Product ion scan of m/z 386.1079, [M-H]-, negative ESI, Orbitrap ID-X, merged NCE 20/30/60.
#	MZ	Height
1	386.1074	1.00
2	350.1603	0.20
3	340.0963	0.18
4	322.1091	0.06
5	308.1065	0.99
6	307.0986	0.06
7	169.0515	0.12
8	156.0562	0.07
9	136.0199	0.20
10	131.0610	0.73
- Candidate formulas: C18H18FN5O2S (-3.5 ppm), C19H24Cl2FNO2 (-4.2 ppm), C9H21ClF3N5O6 (+5.0 ppm); 68 CHNOPSFCl formulas within 5 ppm
- Proposed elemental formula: C18H18FN5O2S
- Formula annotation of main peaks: 308.1065 C17H13FN4O-; 307.0986 C17H12FN4O-; 169.0515 C9H5N4-
- Identified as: Atuveciclib
- Structure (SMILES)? COc1cc(F)ccc1-c1ncnc(Nc2cccc(CS(C)(=N)=O)c2)n1
